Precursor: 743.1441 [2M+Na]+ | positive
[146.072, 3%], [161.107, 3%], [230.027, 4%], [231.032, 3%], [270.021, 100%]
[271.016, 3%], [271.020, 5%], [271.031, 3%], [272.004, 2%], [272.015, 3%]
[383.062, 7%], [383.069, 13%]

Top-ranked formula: C17H16N2O5S. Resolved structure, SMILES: O=C(Nc1cccc(C(=O)N2CCOCC2C(=O)O)c1)c1cccs1. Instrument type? Bruker timsTOF Pro 2. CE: 60 eV. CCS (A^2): 259.5.
